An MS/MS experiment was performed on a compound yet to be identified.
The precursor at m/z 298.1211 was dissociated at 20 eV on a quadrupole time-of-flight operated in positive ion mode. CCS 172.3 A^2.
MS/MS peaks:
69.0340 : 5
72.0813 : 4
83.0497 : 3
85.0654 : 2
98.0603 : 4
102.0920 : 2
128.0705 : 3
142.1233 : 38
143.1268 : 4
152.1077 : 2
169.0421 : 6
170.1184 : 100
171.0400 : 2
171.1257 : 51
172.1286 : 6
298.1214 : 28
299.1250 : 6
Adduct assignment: [M+H]+
Formula: C15H20ClNO3
Elucidated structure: N(CC1CCOC1)C(=O)C(C)(C)Oc1cccc(Cl)c1
